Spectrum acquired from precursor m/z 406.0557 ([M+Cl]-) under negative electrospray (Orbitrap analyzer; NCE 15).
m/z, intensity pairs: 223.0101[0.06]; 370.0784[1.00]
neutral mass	371.0859
formula	C19H18ClN3OS
fragments	370.0784 C19H17ClN3OS-, 223.0101 C10H8ClN2S-
neutral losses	ClH (hydrogen chloride) to 370.0784
smiles	O=C(Cc1csc(Nc2cccc(Cl)c2)n1)NCCc1ccccc1
